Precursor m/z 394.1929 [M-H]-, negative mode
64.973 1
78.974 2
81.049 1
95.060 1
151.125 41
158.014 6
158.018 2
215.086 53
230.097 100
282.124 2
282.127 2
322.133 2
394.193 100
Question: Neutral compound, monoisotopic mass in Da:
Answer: 395.1991
Question: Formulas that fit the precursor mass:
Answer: C13H24F3N9O2 (-0.8 ppm), C18H29N5O3S (+2.7 ppm), C22H31ClFNO2 (-6.5 ppm); 63 CHNOPSFCl formulas within 10 ppm
Question: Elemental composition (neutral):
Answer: C18H29N5O3S
Question: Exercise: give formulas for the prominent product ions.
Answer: 230.097 C9H16N3O2S-; 151.125 C9H15N2-
Question: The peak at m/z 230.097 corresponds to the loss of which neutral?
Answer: C9H12N2O
Question: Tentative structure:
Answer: Cc1nn(CC(C)C)c(C)c1S(=O)(=O)NC1CCCOC1c1cnn(C)c1
Question: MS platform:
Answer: Bruker timsTOF Pro 2
Question: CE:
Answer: 40 eV
Question: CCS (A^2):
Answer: 195.2
